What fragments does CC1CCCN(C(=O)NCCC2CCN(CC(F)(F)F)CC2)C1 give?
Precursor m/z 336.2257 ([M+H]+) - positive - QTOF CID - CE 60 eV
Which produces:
81.071 (rel. 150) "C6H9+"
82.066 (rel. 33) "C5H8N+"
83.051 (rel. 32) "C5H7O+"
83.086 (rel. 502) "C6H11+"
84.082 (rel. 562) "C5H10N+"
92.032 (rel. 336) "C3H4F2N+"
98.097 (rel. 595) "C6H12N+"
100.113 (rel. 687) "C6H14N+"
110.021 (rel. 172) "C3H3F3N+"
110.098 (rel. 30) "C7H12N+"
112.038 (rel. 1000) "C3H5F3N+"
126.053 (rel. 164) "C4H7F3N+"
126.092 (rel. 364) "C7H12NO+"
138.053 (rel. 229) "C5H7F3N+"
166.085 (rel. 113) "C7H11F3N+"
194.116 (rel. 229) "C9H15F3N+"
237.121 (rel. 69) "C10H16F3N2O+"
Collision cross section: 171.6
